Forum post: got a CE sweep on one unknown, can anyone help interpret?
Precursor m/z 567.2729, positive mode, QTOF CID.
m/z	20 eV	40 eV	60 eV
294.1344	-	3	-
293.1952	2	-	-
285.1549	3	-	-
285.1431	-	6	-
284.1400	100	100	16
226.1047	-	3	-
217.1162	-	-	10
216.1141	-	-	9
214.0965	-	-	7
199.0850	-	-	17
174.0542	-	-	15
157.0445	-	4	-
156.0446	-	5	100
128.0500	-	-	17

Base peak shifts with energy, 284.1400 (C16H18N3O2+) first, then 156.0446 (C10H6NO+) at the top of the ramp.
1. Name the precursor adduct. [2M+H]+
2. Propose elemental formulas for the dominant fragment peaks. 284.1400 C16H18N3O2+; 199.0850 C12H11N2O+; 156.0446 C10H6NO+; 128.0500 C9H6N+
3. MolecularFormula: C16H17N3O2
4. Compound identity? 1-(isoquinoline-4-carbonyl)-7-methyl-1,4-diazepan-5-one
5. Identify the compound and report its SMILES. CC1CC(=O)NCCN1C(=O)c1cncc2ccccc12
